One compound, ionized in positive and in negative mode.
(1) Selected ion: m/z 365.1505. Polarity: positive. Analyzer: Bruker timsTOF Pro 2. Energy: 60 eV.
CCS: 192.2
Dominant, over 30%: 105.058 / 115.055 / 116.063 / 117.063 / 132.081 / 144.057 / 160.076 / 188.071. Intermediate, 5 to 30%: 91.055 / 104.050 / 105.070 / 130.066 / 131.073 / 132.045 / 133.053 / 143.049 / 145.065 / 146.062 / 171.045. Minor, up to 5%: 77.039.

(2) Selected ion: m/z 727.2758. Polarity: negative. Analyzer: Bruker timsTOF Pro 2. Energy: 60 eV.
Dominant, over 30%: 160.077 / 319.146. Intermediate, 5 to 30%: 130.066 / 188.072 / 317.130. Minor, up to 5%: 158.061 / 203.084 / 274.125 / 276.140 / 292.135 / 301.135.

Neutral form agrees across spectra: 364.1432 from 365.1505 as [M+H]+, 364.1415 from 727.2758 as [2M-H]-.
{"formula": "C21H20N2O4", "fragments": "from the [2M-H]- precursor, 319.146 C20H19N2O2-; 317.130 C20H17N2O2-; 188.072 C11H10NO2-; 160.077 C10H10NO-; 130.066 C9H8N-", "smiles": "O=C1CCCc2cc(C(=O)N3CCc4ccccc4C3C(=O)O)ccc2N1", "name": "2-(2-oxo-2,3,4,5-tetrahydro-1H-1-benzazepine-7-carbonyl)-1,2,3,4-tetrahydroisoquinoline-1-carboxylic acid"}
